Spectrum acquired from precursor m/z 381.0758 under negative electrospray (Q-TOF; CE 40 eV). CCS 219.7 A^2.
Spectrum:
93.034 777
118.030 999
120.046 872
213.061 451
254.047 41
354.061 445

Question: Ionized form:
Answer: [M-H]-
Question: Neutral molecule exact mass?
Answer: 382.0833
Question: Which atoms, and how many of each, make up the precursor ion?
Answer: C19H14ClN4O3-
Question: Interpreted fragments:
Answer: 120.046 C7H6NO-; 118.030 C7H4NO-; 93.034 C6H5O-
Question: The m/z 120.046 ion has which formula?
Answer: C7H6NO-
Question: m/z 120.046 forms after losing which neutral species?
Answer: C12H8ClN3O2
Question: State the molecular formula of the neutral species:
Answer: C19H15ClN4O3
Question: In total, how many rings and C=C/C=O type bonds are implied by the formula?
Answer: 14
Question: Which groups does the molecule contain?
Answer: amide, lactam, benzene ring, pyrazole, aryl chloride
Question: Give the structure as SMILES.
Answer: Cc1cn(-c2ccccc2Cl)nc1NC(=O)c1ccc2c(c1)NC(=O)CO2
